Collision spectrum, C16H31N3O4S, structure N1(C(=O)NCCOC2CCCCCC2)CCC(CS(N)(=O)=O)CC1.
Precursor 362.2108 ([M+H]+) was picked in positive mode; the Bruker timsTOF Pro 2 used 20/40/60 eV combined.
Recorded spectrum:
266.1172=1.000 C9H20N3O4S+|248.1068=0.449 C9H18N3O3S+|205.0644=0.360 C7H13N2O3S+|362.2109=0.202 C16H32N3O4S+|82.0660=0.178 C5H8N+|179.0851=0.172 C6H15N2O2S+|81.0706=0.148 C6H9+|249.0959=0.147|124.0762=0.146 C7H10NO+|79.0550=0.078 C6H7+|98.0970=0.073 C6H12N+|188.0381=0.063 C7H10NO3S+|95.0496=0.058 C6H7O+|153.1028=0.050 C8H13N2O+|162.0587=0.046 C6H12NO2S+|106.0656=0.039 C7H8N+
